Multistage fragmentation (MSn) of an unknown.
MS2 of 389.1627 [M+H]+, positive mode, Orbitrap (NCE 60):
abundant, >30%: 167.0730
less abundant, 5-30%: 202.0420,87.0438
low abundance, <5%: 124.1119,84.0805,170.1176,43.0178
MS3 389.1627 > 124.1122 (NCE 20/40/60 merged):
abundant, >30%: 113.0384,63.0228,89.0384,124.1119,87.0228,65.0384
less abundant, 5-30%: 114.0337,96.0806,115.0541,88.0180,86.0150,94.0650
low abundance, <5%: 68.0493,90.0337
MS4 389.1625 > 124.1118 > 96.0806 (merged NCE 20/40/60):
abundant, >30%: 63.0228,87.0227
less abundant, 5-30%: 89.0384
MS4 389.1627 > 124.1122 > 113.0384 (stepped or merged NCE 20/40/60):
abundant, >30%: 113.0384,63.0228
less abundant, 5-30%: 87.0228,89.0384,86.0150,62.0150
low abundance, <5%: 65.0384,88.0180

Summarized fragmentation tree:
C21H26ClN2O3+ -(C13H12ClNO3)-> C8H14N+ -(C2H4)-> C6H10N+
Formula: C21H25ClN2O3
Class: Benzenoids > Benzene and substituted derivatives > Benzylethers
Smiles: O=C(O)CCCN1CCC(OC(c2ccc(Cl)cc2)c2ccccn2)CC1
Name: Bepotastine
